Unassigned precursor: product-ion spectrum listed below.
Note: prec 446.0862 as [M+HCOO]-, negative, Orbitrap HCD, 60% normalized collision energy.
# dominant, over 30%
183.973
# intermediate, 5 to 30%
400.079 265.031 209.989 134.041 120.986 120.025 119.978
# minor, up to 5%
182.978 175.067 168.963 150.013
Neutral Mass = 401.0877
Precursor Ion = C20H18ClFN5O2S-
Fragments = 400.079 C19H16ClFN5S-; 183.973 C6H3ClN3S-; 168.963 C6H2ClN2S-; 134.041 C8H5FN-; 120.025 C7H3FN-
Neutral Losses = CH2O2 (formic acid from the adduct) to 400.079
Formula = C19H17ClFN5S
Rdbe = 13
Class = Benzylpiperidines
Groups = tertiary amine; aniline nitrogen; nitrile; benzene ring; piperidine; thiophene; pyrimidine
Smiles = N#Cc1cc(CN2CCC(Nc3ncnc4sc(Cl)cc34)CC2)ccc1F
